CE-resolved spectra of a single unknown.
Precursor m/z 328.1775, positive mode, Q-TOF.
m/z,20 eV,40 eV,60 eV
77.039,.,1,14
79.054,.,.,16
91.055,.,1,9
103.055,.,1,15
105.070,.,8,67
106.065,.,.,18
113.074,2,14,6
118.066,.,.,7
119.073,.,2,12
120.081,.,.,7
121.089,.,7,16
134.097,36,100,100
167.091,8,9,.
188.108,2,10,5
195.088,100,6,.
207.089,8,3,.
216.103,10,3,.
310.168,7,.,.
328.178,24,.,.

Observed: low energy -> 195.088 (C8H11N4O2+) base peak; high energy -> 134.097 (C9H12N+) base peak.
{"adduct": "[M+H]+", "fragments": "216.103 C13H14NO2+, 195.088 C8H11N4O2+, 188.108 C12H14NO+, 134.097 C9H12N+, 121.089 C8H11N+, 119.073 C8H9N+, 106.065 C7H8N+, 105.070 C8H9+", "formula": "C17H21N5O2", "smiles": "Cc1cccc(N2CC(C(=O)Nc3nnn(C)c3C)CC2=O)c1C"}
